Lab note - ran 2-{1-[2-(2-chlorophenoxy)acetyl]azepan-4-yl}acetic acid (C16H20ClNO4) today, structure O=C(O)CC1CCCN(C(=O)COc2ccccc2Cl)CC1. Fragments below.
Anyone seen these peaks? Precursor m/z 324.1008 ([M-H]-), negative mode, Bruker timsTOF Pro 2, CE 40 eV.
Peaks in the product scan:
major	126.996
moderate	156.101, 184.020
